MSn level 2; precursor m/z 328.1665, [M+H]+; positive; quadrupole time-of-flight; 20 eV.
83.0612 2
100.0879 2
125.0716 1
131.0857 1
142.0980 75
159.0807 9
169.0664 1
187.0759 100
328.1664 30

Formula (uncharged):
C18H21N3O3
Structure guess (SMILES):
Cc1nc(CCN(C)C(=O)C2CC23CCOc2ccccc23)no1
